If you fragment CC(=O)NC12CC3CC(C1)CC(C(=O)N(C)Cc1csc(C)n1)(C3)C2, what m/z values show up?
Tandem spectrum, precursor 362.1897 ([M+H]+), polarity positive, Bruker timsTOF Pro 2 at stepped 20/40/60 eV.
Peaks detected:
intense (>30%) | 94.065	112.022	150.128	192.139	362.190
moderate (5-30%) | 93.070
